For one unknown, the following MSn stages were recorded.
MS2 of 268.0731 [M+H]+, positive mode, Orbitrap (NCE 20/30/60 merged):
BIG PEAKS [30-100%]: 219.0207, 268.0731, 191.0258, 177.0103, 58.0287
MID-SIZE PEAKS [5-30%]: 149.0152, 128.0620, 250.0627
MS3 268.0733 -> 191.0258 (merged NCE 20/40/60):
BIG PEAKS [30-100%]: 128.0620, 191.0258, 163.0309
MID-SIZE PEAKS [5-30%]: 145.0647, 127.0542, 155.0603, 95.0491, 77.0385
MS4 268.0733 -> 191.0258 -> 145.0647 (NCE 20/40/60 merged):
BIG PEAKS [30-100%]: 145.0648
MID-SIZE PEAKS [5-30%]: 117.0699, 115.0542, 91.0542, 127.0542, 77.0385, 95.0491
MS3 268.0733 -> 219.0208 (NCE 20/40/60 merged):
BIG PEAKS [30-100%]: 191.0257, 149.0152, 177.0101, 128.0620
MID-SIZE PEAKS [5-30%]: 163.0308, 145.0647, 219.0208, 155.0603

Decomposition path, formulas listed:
C13H15ClNO3+ -(C2H7NO2)-> C11H8ClO+
C13H15ClNO3+ -(CH7NO)-> C12H8ClO2+
FORMULA: C13H14ClNO3
SMILES: CN1C(=O)CCC(C(=O)O)C1c1cccc(Cl)c1
